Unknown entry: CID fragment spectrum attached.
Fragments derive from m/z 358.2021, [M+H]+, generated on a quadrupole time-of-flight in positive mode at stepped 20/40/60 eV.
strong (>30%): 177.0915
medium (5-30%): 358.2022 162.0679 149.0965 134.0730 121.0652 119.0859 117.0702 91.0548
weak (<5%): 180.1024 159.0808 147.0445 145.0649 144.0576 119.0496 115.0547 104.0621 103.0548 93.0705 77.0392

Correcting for [M+H]+, the parent compound comes out at 358.2021 - 1.0073 = 357.1948 Da.
Formula: C21H27NO4, +2.3 ppm, RDBE 9 (one of 40 candidates at 10 ppm).
Diagnostic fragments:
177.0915 C11H13O2+, loss of C10H15NO2
149.0965 C10H13O+, loss of C11H15NO3
119.0859 C9H11+, loss of C12H17NO4
117.0702 C9H9+, loss of C12H19NO4
91.0548 C7H7+, loss of C14H21NO4; benzyl/tropylium
Identified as 2-{[(5-methoxy-2-methyl-2,3-dihydro-1-benzofuran-7-yl)methyl][(2-methoxyphenyl)methyl]amino}ethan-1-ol (C21H27NO4); SMILES: c1(CN(CCO)Cc2ccccc2OC)cc(OC)cc2c1OC(C)C2
